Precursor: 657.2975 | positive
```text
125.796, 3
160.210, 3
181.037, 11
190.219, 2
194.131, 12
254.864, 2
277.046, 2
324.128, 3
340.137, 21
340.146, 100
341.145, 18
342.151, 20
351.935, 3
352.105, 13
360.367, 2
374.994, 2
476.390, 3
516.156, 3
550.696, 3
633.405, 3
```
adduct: [2M+Na]+
formula: C17H20FN3O2
smiles: Cc1cc(CNC(=O)NC2(c3ccc(F)cc3)CCCC2)on1
name: 1-[1-(4-fluorophenyl)cyclopentyl]-3-[(3-methyl-1,2-oxazol-5-yl)methyl]urea
instrument: Bruker timsTOF Pro 2
collision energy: 20/40/60 eV combined
ccs: 247.4
